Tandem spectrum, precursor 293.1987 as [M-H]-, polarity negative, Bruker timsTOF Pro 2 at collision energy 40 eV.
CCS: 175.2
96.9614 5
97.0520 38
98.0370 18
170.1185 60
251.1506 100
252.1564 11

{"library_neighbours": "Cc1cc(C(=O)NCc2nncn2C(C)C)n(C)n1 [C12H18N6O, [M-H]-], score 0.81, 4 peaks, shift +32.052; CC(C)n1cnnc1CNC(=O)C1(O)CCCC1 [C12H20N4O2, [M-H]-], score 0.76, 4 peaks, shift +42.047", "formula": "C15H26N4O2", "precursor_ion": "C15H25N4O2-", "groups": "amide", "smiles": "CC(C)C1OCCCC1C(=O)NCc1nncn1C(C)C"}
